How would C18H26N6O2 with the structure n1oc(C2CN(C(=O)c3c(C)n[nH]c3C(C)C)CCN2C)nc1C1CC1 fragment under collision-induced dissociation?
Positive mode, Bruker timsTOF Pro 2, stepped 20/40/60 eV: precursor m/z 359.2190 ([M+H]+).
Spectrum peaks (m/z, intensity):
151.0876 999 C8H11N2O+
249.1717 445 C13H21N4O+
123.0564 51 C6H7N2O+
123.0925 43 C7H11N2+
99.0925 41 C5H11N2+
133.0773 36 C8H9N2+
136.0638 35
95.0613 21 C5H7N2+
135.0562 20 C7H7N2O+
CCS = 182.5
